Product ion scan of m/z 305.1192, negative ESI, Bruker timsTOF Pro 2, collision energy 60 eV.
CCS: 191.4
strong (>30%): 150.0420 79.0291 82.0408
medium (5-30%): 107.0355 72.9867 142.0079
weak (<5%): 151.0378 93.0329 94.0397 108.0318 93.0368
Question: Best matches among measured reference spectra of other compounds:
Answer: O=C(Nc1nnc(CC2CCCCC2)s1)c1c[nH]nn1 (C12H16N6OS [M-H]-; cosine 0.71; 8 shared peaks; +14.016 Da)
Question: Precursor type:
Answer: [M-H]-
Question: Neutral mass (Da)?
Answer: 306.1263
Question: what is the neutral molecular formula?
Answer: C13H18N6OS
Question: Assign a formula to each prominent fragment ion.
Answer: 142.0079 C4H4N3OS-, 107.0355 C4H3N4-, 94.0397 C4H4N3-, 82.0408 C3H4N3-
Question: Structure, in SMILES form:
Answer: Cc1n[nH]nc1C(=O)Nc1nnc(CC2CCCCC2)s1
Question: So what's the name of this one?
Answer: N-[5-(cyclohexylmethyl)-1,3,4-thiadiazol-2-yl]-5-methyl-2H-1,2,3-triazole-4-carboxamide
